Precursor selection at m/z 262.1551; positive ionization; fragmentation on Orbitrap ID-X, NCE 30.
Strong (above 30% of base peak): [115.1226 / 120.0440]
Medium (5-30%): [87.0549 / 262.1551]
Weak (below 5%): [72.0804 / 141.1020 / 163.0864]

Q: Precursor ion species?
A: [M+H]+
Q: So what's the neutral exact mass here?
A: 261.1477
Q: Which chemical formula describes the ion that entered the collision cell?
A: C14H20N3O2+
Q: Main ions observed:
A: 163.0864 C9H11N2O+; 141.1020 C7H13N2O+; 120.0440 C7H6NO+; 115.1226 C6H15N2+; 87.0549 C3H7N2O+
Q: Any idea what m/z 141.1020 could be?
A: C7H13N2O+
Q: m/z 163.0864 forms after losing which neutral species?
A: C5H9NO
Q: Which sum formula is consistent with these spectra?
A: C14H19N3O2
Q: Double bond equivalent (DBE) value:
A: 7
Q: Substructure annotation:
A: amide; lactam; pyridine; piperazine
Q: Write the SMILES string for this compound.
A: c1(CC(=O)N2CCNC(=O)C2CCC)ccncc1
